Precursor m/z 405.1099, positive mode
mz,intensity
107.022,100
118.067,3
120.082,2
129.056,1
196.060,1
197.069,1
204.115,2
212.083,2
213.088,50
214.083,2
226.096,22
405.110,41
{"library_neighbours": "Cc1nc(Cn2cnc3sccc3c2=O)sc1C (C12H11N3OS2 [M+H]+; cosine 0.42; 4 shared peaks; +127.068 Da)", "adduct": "[M+Na]+", "candidate_formulas": "C20H19ClN4O2 (+2.7 ppm), C15H24FO8P (+3.7 ppm), C19H20F2O6 (-5.5 ppm); 147 CHNOPSFCl formulas within 10 ppm", "formula": "C20H19ClN4O2", "groups": "aniline nitrogen; urea; benzene ring; aryl chloride", "smiles": "O=C1NCCN1Cc1ccccc1NCc1ncc(-c2ccccc2Cl)o1", "instrument": "Bruker timsTOF Pro 2", "collision_energy": "40 eV", "ccs": "197.4"}
